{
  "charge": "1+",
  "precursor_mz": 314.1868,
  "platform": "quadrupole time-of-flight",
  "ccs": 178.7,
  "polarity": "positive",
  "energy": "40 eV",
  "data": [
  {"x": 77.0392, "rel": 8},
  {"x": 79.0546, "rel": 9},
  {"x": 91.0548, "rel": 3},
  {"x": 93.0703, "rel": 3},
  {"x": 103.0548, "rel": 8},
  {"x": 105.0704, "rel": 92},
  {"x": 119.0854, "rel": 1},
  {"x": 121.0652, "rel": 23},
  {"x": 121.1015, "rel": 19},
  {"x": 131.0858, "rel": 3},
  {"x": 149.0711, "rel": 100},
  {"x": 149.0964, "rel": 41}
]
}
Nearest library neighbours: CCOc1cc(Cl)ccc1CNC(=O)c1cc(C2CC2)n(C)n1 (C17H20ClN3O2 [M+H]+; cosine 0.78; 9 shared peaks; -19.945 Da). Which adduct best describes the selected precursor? [M+H]+. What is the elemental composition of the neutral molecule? C18H23N3O2. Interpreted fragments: 149.0964 C10H13O+, 149.0711 C8H9N2O+, 121.1015 C9H13+, 121.0652 C8H9O+, 105.0704 C8H9+, 103.0548 C8H7+, 79.0546 C6H7+, 77.0392 C6H5+. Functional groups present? amide, benzene ring, pyrazole. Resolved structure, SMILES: CCOc1cc(C)ccc1CNC(=O)c1cnn2c1CCCC2.
